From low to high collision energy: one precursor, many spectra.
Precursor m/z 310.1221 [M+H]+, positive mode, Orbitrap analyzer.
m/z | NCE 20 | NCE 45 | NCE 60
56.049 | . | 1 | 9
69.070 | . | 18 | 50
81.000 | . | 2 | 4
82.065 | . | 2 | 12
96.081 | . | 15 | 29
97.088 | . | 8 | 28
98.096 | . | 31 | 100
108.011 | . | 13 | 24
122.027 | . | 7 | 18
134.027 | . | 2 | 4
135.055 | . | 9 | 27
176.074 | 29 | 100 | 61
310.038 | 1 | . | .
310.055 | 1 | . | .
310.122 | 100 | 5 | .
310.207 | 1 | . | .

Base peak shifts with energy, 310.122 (C14H20N3O3S+) first, then 98.096 (C6H12N+) at the top of the ramp.
fragments: 176.074 C7H14NO2S+; 135.055 C7H7N2O+; 122.027 C3H8NO2S+; 108.011 C2H6NO2S+; 98.096 C6H12N+; 97.088 C6H11N+; 96.081 C6H10N+; 82.065 C5H8N+
formula: C14H19N3O3S
smiles: CS(=O)(=O)N1CCC(CNc2nc3ccccc3o2)CC1
